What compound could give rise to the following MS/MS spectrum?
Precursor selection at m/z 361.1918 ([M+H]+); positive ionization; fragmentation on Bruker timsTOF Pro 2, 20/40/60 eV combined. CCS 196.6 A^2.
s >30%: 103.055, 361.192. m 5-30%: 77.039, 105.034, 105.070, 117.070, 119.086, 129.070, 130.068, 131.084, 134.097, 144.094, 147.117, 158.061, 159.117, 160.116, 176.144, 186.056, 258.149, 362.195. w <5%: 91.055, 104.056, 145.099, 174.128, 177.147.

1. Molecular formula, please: C23H24N2O2
2. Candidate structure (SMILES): CC(C)c1cccc2c1CCN(C(=O)Cc1coc(-c3ccccc3)n1)C2
3. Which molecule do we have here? 2-(2-phenyl-1,3-oxazol-4-yl)-1-[5-(propan-2-yl)-1,2,3,4-tetrahydroisoquinolin-2-yl]ethan-1-one
